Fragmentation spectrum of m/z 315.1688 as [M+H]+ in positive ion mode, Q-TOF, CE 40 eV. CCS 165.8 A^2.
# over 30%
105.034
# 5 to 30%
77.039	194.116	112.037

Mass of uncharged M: 314.1606. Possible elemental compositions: C15H26ClF3O (-2.9 ppm), C16H21F3N2O (+2.9 ppm), C18H22N2O3 (-4.8 ppm); 32 CHNOPSFCl formulas within 10 ppm. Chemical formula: C16H21F3N2O. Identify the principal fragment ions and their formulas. 194.116 C9H15F3N+; 105.034 C7H5O+; 77.039 C6H5+. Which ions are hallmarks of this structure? 105.034 = benzoyl, 77.039 = phenyl. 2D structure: O=C(NCCC1CCN(CC(F)(F)F)CC1)c1ccccc1.
